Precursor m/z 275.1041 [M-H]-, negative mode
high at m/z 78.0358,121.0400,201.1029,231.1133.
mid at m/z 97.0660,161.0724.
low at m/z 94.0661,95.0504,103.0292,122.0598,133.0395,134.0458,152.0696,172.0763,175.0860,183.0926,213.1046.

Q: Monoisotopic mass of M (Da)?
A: 276.1110
Q: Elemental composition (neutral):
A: C14H16N2O4
Q: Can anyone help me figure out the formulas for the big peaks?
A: 231.1133 C13H15N2O2-, 201.1029 C12H13N2O-, 121.0400 C6H5N2O-, 97.0660 C6H9O-, 78.0358 C5H4N-
Q: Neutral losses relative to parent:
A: CO2 (carbon dioxide) to 231.1133
Q: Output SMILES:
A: c1ccncc1C(=O)N1CC2COCCC2(C(=O)O)C1
Q: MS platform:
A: Bruker timsTOF Pro 2
Q: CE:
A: 40 eV
Q: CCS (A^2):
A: 166.1
